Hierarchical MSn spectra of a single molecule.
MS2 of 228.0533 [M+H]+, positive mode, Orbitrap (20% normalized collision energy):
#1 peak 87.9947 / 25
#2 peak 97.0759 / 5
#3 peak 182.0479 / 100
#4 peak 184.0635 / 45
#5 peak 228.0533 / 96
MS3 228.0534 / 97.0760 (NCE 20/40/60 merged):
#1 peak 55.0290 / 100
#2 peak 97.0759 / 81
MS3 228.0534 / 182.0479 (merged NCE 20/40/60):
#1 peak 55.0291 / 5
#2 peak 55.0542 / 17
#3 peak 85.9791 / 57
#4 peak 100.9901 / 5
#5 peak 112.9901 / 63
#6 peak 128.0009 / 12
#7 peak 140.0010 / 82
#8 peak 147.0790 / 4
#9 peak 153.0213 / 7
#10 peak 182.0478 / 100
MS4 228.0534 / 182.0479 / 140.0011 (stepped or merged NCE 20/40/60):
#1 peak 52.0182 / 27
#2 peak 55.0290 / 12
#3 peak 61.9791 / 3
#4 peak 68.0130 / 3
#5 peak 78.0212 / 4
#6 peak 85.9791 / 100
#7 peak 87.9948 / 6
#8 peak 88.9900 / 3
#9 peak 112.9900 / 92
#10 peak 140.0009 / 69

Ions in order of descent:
C9H11ClN3O2+, minus CH2O2 gives C8H9ClN3+, minus C3H6 gives C5H3ClN3+
formula: C9H10ClN3O2
smiles: O=C(O)c1nc(N2CCCC2)ncc1Cl
